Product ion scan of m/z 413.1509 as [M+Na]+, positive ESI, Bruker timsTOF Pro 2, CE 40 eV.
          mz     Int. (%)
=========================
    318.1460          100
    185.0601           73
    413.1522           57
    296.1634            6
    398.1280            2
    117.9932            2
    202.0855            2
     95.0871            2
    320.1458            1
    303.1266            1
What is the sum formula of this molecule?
C20H26N2O4S
Assigned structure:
COc1cc2ccccc2cc1C(=O)NCC1(NS(C)(=O)=O)CCCCC1
What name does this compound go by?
N-[(1-methanesulfonamidocyclohexyl)methyl]-3-methoxynaphthalene-2-carboxamide
